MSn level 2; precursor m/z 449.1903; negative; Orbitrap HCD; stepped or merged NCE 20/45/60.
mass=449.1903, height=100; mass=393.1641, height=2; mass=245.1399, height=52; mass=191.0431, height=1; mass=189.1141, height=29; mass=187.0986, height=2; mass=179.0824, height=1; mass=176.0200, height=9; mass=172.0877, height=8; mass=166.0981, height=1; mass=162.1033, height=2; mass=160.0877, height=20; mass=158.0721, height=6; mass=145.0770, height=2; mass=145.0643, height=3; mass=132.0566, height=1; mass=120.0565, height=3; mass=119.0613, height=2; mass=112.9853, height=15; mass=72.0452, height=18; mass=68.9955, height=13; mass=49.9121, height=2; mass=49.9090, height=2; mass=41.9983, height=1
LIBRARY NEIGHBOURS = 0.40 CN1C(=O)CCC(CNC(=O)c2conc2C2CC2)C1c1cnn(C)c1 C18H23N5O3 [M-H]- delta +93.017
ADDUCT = [M-H]-
CANDIDATE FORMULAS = C14H31FN4O11 (+0.5 ppm), C18H34N4O5S2 (+1.1 ppm), C19H36ClN4O2PS (-2.1 ppm), C21H25F3N6O2 (-3.4 ppm), C20H32ClF5O3 (+3.5 ppm); 95 CHNOPSFCl formulas within 5 ppm
FORMULA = C21H25F3N6O2
CLASS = Pyridopyrimidines
NAME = Leniolisib
SMILES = C1CN(c2cnc(OC)c(C(F)(F)F)c2)Cc2c1ncnc2NC1CCN(C(=O)CC)C1
